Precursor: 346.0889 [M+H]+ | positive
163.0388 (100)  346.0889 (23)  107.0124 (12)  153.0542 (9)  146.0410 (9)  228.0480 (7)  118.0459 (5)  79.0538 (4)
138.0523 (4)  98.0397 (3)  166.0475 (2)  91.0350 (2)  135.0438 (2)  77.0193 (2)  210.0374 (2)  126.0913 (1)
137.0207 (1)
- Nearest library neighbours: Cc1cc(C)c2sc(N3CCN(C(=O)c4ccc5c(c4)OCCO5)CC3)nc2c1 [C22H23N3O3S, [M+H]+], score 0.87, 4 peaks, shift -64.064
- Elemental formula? C15H14F3NO5
- Can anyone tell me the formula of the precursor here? C15H15F3NO5+
- Fragment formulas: 163.0388 C9H7O3+; 146.0410 C6H6F2NO+; 138.0523 C5H7F3N+; 118.0459 C5H6F2N+; 107.0124 C6H3O2+; 79.0538 C6H7+
- Neutral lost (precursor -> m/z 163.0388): C6H8F3NO2
- Which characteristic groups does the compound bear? carboxylic acid; amide; benzene ring; pyrrolidine; trifluoromethyl
- Connectivity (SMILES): O=C(c1ccc2c(c1)OCCO2)N1CCC(C(=O)O)(C(F)(F)F)C1
- Instrument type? Orbitrap ID-X
- Which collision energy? NCE 20/30/60 merged
